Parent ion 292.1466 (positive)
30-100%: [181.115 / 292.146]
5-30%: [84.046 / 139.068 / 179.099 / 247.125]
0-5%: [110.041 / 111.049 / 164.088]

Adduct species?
[M+H]+
Top-ranked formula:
C15H18FN3O2
The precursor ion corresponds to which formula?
C15H19FN3O2+
Exercise: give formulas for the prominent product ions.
247.125 C14H16FN2O+, 181.115 C10H14FN2+, 179.099 C10H12FN2+, 164.088 C10H11FN+, 139.068 C7H8FN2+, 111.049 C6H6FN+, 84.046 C4H6NO+
Candidate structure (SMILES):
O=C1CCC(C(=O)Nc2cc(F)cc(N3CCCC3)c2)N1
Which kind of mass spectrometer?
Bruker timsTOF Pro 2
Energy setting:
stepped 20/40/60 eV
Collision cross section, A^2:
177.7
